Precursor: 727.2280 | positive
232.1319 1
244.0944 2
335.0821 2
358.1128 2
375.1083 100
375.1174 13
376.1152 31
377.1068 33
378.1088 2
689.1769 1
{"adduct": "[2M+Na]+", "formula": "C17H21ClN2O4", "precursor_ion": "C34H42Cl2N4NaO8+", "rdbe": "8", "smiles": "c1c(NC(=O)C2CCCN(C(=O)CCC)C2)ccc(Cl)c1C(=O)O", "name": "5-(1-butanoylpiperidine-3-amido)-2-chlorobenzoic acid", "instrument": "Bruker timsTOF Pro 2", "collision_energy": "20/40/60 eV combined", "ccs": "249.9"}
